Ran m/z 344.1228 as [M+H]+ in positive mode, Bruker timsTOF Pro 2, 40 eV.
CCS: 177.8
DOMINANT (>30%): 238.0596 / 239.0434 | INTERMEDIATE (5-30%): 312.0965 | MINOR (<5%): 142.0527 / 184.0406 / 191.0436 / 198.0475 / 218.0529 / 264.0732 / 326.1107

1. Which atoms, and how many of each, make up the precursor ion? C15H17F3N3O3+
2. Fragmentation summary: 312.0965 C14H13F3N3O2+, 239.0434 C11H6F3N2O+, 238.0596 C11H7F3N3+
3. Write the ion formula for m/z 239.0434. C11H6F3N2O+
4. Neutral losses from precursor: CH4O (methanol) to 312.0965
5. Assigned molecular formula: C15H16F3N3O3
6. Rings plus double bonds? 8
7. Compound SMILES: COCC(CO)NC(=O)c1ccn(-c2cccc(C(F)(F)F)c2)n1
